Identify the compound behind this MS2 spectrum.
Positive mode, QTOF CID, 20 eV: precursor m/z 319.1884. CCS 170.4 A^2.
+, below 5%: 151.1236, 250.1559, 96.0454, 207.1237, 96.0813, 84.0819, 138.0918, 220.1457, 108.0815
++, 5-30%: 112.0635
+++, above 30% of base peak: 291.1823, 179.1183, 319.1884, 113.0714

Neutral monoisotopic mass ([M+H]+): 319.1884 - 1.0073 = 318.1811 Da
Searched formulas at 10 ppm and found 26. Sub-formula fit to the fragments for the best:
C12H23FN6O3 -1.4 ppm, 98%
C15H22N6O2 +2.2 ppm, 100%
C13H27N4O3P -3.0 ppm, 96%
Parsimony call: C15H22N6O2 (+2.2 ppm, RDBE 8) beats C12H23FN6O3, which covers the fragments equally but needs more heteroatom kinds.
Assigned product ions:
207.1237 C10H15N4O+, loss of C5H8N2O
179.1183 C10H15N2O+, loss of C5H8N4O
151.1236 C9H15N2+, loss of C6H8N4O2
113.0714 C5H9N2O+, loss of C10H14N4O
96.0813 C6H10N+, loss of C9H13N5O2
96.0454 C5H6NO+, loss of C10H17N5O
84.0819 C5H10N+, loss of C10H13N5O2
Formula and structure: C15H22N6O2; CCn1cc(OC2CCCC2NC(=O)Cc2cnnn2C)cn1
